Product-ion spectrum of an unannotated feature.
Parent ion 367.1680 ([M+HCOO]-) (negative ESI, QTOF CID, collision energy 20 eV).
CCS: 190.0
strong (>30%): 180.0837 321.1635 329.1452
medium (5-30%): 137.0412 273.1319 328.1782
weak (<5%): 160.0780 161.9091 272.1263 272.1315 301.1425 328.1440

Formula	C17H23FN2O3
Smiles	O=C(NCC1CCOCC1)N1CCOC(c2cccc(F)c2)C1
